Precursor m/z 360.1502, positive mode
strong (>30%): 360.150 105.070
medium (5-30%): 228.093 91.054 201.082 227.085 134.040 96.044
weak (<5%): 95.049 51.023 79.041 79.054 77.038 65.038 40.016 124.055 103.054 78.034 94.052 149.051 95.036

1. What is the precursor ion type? [M+H]+
2. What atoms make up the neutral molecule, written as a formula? C22H18FN3O
3. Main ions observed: 228.093 C13H11FN3+, 105.070 C8H9+, 91.054 C7H7+
4. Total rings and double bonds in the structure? 15
5. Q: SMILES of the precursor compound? Fc1ccc(-c2nc3ccccn3c2NC(=O)CCc2ccccc2)cc1
6. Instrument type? Orbitrap ID-X, MSn scans merged into one pseudo-MS2
7. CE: stepped or merged NCE 20/40/45/60
